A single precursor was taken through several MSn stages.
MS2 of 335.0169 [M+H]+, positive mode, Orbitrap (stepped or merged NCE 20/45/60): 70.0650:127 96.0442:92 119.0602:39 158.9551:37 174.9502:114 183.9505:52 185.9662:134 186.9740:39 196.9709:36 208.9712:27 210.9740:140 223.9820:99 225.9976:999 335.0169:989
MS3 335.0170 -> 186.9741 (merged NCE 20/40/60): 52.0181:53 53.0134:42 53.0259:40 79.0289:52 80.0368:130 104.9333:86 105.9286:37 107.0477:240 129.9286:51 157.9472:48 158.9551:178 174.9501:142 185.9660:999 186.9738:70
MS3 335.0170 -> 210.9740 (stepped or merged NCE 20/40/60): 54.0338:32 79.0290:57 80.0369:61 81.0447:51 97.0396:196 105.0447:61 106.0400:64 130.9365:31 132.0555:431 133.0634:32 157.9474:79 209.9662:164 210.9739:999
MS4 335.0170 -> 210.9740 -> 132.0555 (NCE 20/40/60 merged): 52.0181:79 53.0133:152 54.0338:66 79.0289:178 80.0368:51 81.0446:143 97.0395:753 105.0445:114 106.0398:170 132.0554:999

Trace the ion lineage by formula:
C10H16BrN4O2S+ -(C5H10NO2S)-> C5H6BrN3+
C10H16BrN4O2S+ -(C3H10NO2S)-> C7H6BrN3+ -(Br)-> C7H6N3+
{"formula": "C10H15BrN4O2S", "smiles": "CN(C1CCN(c2ncc(Br)cn2)C1)S(C)(=O)=O"}
